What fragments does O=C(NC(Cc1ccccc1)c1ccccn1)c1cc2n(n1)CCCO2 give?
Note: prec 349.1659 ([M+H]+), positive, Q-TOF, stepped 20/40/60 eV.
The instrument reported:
mz_values = [78.0345, 107.0611, 151.0507, 167.0734, 180.0812, 182.0971, 331.1563, 349.1668]
intensity_values = [2, 5, 32, 32, 11, 100, 4, 45]
